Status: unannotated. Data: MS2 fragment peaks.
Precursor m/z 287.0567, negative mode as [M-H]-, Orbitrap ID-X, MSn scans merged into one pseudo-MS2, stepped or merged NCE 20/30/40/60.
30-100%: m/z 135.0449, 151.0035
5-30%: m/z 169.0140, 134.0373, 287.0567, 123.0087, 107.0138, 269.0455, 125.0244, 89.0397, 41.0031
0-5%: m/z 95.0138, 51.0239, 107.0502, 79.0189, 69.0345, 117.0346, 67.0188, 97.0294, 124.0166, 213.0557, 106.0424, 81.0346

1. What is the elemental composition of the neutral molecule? C15H12O6
2. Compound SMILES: O=C1CC(c2ccc(O)c(O)c2)Oc2c1ccc(O)c2O
3. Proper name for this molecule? Isookanin
